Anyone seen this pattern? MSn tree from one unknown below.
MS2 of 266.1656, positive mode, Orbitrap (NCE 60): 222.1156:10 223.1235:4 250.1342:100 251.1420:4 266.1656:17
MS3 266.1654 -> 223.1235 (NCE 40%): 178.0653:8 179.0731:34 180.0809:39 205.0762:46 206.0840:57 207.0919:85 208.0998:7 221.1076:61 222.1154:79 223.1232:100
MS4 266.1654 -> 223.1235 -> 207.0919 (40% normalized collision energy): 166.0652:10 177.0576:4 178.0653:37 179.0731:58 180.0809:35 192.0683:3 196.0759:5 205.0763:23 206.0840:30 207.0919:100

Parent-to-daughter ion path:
C17H20N3+ -(C2H5N)-> C15H15N2+ -(CH4)-> C14H11N2+
Adduct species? [M+H]+. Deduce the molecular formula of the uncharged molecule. C17H19N3. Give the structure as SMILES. CN(C)c1ccc2cc3ccc(N(C)C)cc3nc2c1. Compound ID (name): Acridine orange.
